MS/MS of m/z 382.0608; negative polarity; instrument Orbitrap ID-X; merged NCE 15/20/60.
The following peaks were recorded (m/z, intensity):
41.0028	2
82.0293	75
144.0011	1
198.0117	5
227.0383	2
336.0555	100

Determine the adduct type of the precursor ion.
[M+HCOO]-
Possible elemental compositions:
C13H15ClF3N3S (-0.4 ppm), C15H13ClFN3O3 (-1.0 ppm), C8H19Cl2FN5O2P (-3.4 ppm); 46 CHNOPSFCl formulas within 5 ppm
Formula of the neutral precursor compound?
C15H13ClFN3O3
Looking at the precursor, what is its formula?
C16H14ClFN3O5-
Which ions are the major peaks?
336.0555 C15H12ClFN3O3-, 82.0293 C4H4NO-
What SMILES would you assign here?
c1cc(NC(=O)C2CN(C(=O)c3cc(C)on3)C2)cc(Cl)c1F
